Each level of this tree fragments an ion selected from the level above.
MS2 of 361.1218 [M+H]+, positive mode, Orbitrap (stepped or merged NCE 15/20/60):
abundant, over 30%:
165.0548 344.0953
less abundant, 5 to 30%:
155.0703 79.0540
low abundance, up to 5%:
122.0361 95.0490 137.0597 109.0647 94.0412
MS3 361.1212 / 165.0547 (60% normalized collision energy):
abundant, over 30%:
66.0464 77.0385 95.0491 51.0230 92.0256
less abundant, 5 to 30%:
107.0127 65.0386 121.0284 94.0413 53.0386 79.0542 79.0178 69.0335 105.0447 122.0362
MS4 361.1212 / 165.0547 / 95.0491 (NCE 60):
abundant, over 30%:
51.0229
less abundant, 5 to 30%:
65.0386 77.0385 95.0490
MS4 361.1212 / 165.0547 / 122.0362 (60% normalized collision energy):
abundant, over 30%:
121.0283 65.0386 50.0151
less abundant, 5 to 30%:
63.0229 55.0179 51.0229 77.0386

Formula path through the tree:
C18H21N2O4S+, minus C9H12N2OS gives C9H9O3+, minus C3H2O2 gives C6H7O+
C18H21N2O4S+, minus C9H12N2OS gives C9H9O3+, minus C2H3O gives C7H6O2+
{"formula": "C18H20N2O4S", "class": "Benzenoids > Benzene and substituted derivatives > Methoxybenzenes", "smiles": "COc1ccc(C(=O)Nc2sc3c(c2C(N)=O)CCCC3)cc1OC"}
